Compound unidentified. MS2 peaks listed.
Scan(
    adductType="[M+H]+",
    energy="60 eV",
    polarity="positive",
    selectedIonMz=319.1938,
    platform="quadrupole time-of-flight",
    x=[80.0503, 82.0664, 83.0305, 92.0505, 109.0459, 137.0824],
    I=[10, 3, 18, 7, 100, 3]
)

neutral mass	318.1856
precursor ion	C17H24FN4O+
fragments	137.0824 C6H9N4+, 109.0459 C7H6F+
diagnostic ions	109.0459 = fluorobenzyl
formula	C17H23FN4O
rdbe	8
groups	methoxy; tertiary amine; benzene ring; pyrrolidine; aryl fluoride
smiles	COC1CN(C(C)CCc2cccc(F)c2)CC1c1c[nH]nn1
